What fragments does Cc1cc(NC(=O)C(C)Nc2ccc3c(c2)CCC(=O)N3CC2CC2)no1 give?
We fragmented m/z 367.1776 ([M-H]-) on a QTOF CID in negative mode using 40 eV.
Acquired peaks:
mass|Abund
97.041|100.0
240.078|57.7
240.113|7.1
254.130|14.3
269.105|16.6
295.132|13.2
311.152|31.0
325.168|19.1
CCS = 205.3
